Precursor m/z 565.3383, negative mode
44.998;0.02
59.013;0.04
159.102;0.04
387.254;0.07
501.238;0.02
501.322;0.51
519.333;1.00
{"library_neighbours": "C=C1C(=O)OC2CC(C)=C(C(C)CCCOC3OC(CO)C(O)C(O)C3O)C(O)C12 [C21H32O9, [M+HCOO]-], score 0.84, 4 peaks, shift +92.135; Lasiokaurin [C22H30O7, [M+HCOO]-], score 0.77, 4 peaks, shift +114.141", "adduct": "[M+HCOO]-", "formula": "C30H48O7", "fragments": "519.333 C30H47O7-; 501.322 C30H45O6-; 387.254 C24H35O4-; 59.013 C2H3O2-", "class": "Steroids and steroid derivatives", "np_class": "Terpenoids > Triterpenoids > Cucurbitane triterpenoids", "name": "Cucurbitacin IIb", "smiles": "CC(C)(O)CCC(=O)C(C)(O)C1C(O)CC2(C)C3CC=C4C(CC(O)C(O)C4(C)C)C3(C)C(=O)CC12C", "main_family": "Cucurbitaceae", "instrument": "Orbitrap ID-X", "collision_energy": "NCE 20%"}
